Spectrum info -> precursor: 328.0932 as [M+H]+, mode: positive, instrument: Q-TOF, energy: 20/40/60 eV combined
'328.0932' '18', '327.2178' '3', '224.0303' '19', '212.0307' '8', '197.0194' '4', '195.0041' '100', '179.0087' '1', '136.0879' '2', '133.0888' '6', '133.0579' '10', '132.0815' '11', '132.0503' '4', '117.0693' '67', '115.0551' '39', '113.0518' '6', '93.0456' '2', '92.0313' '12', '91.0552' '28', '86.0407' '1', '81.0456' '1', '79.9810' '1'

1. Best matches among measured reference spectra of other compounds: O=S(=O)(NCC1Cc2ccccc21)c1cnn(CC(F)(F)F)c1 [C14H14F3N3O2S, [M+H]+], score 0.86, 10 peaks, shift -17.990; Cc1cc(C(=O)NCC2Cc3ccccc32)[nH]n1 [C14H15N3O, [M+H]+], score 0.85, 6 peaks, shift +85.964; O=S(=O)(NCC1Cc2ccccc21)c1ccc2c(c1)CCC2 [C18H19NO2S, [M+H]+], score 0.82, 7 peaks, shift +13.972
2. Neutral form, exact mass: 327.0853
3. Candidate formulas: C10H18ClF4NO4 (-0.4 ppm), C10H19Cl2N5O3 (-1.7 ppm), C14H15F2N3O2S (+1.9 ppm), C8H18Cl2F3N5O (+5.7 ppm); 68 CHNOPSFCl formulas within 10 ppm
4. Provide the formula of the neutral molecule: C14H15F2N3O2S
5. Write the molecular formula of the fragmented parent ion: C14H16F2N3O2S+
6. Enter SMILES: N(CC1Cc2ccccc21)S(=O)(=O)c1cnn(CC(F)F)c1
7. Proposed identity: N-({bicyclo[4.2.0]octa-1,3,5-trien-7-yl}methyl)-1-(2,2-difluoroethyl)-1H-pyrazole-4-sulfonamide
